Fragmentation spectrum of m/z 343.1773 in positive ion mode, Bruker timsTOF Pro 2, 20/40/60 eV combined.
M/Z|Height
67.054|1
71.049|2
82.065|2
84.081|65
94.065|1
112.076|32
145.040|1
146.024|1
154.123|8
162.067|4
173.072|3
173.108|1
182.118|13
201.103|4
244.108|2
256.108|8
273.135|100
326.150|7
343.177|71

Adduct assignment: [M+H]+. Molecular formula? C18H22N4O3. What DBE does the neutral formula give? 10. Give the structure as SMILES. CCCC(=O)N1CCCC(c2nc(-c3ccc(C(N)=O)cc3)no2)C1.
